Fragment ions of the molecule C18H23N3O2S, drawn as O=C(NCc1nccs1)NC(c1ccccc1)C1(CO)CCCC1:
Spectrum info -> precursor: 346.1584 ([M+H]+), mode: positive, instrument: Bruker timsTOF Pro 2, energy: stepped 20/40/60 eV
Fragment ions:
86.0066: 5 = C3H4NS+; 91.0549: 29 = C7H7+; 98.0066: 88 = C4H4NS+; 105.0706: 2 = C8H9+;
115.0331: 100 = C4H7N2S+; 117.0704: 6 = C9H9+; 128.0624: 6 = C10H8+; 129.0704: 24 = C10H9+;
141.0122: 4 = C5H5N2OS+; 143.0860: 6 = C11H11+; 158.0387: 24 = C5H8N3OS+; 171.1174: 22 = C13H15+;
189.1279: 2 = C13H17O+; 206.1543: 2 = C13H20NO+; 346.1594: 5 = C18H24N3O2S+
Ion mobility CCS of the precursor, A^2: 183.7
